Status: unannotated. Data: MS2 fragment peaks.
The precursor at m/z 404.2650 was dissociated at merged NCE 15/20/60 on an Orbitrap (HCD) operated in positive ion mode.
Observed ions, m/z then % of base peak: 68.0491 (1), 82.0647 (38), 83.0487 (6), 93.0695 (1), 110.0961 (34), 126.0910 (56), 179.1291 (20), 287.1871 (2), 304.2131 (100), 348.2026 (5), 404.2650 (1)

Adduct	[M+H]+
Neutral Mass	403.2583
Precursor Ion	C21H34N5O3+
Fragments	304.2131 C16H26N5O+, 126.0910 C7H12NO+, 82.0647 C5H8N+
Neutral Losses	C5H8O2 (C5H8O2 (Boc group as isobutene + CO2)) to 304.2131
Formula	C21H33N5O3
Rdbe	8
Groups	amide, carbamate, piperidine, pyrrolidine
Smiles	CC(C)(C)OC(=O)N1CCC(CC(=O)N2C3CCC2CC(n2cncn2)C3)CC1
